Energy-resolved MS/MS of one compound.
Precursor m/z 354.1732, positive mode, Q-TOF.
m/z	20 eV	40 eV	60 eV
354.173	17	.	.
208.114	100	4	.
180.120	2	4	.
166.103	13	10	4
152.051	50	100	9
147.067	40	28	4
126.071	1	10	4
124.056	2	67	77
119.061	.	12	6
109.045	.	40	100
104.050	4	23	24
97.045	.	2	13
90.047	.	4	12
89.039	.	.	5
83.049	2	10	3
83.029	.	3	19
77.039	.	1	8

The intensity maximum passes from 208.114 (C12H15FNO+) at low energy to 109.045 (C7H6F+) at high energy.
- Adduct: [M+H]+
- Which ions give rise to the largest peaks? 208.114 C12H15FNO+; 166.103 C10H13FN+; 152.051 C8H7FNO+; 147.067 C7H7N4+; 124.056 C7H7FN+; 109.045 C7H6F+; 104.050 C7H6N+; 97.045 C6H6F+
- Chemical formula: C19H20FN5O
- Which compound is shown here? N-(5-fluoro-2-methylphenyl)-3-methyl-2-(5-phenyl-2H-1,2,3,4-tetrazol-2-yl)butanamide
- Annotation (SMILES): Cc1ccc(F)cc1NC(=O)C(C(C)C)n1nnc(-c2ccccc2)n1
